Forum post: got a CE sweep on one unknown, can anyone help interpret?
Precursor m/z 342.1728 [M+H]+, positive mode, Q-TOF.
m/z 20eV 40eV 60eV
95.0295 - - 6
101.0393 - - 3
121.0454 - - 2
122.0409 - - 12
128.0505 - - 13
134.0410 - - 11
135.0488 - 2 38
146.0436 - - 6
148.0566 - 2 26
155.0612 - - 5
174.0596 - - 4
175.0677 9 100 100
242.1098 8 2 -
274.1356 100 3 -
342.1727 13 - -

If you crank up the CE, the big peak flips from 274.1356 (C15H17FN3O+) to 175.0677 (C10H8FN2+).
formula: C18H20FN5O
smiles: c1(-n2ccc(CN3CC(OC)CC3c3ncc[nH]3)n2)ccccc1F
name: 1-(2-fluorophenyl)-3-{[(4R)-2-(1H-imidazol-2-yl)-4-methoxypyrrolidin-1-yl]methyl}-1H-pyrazole
